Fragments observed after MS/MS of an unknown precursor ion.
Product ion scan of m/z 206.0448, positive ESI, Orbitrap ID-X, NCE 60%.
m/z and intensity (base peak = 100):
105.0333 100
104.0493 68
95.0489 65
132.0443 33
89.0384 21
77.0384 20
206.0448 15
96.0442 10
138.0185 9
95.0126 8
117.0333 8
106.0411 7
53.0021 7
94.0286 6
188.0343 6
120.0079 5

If [M+H]+ is correct, the neutral compound is 206.0448 - 1.0073 = 205.0375 Da.
Formula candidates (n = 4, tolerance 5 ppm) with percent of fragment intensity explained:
C10H7NO4 +0.1 ppm, 100%
C8H9F2NOS +1.1 ppm, 84%
C5H8ClN5O2 +4.2 ppm, 8%
C5H10F3NO2S -4.4 ppm, 2%
Fragment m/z 120.0079 (C6H2NO2+) is derivable from C10H7NO4 only; C8H9F2NOS lacks the atoms for it.
In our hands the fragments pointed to C10H7NO4: +0.1 ppm, RDBE 8.
Assigned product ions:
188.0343 C10H6NO3+, loss of water (H2O)
138.0185 C6H4NO3+, loss of C4H4O
132.0443 C8H6NO+, loss of C2H2O3
120.0079 C6H2NO2+, loss of C4H6O2
96.0442 C5H6NO+, loss of C5H2O3
94.0286 C5H4NO+, loss of C5H4O3
Fragment-to-structure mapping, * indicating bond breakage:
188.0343 *C(=O)c1ccc(-c2ccco2)[nH]c1=O
138.0185 *c1ccc(C(=O)O)c(=O)[nH]1
120.0079 *C(=O)c1ccc(*)[nH]c1=O
96.0442 *c1ccc(*)c(=O)[nH]1
In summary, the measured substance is O=C(O)c1ccc(-c2ccco2)[nH]c1=O, of composition C10H7NO4.
What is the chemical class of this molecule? Organoheterocyclic compounds / Pyridines and derivatives
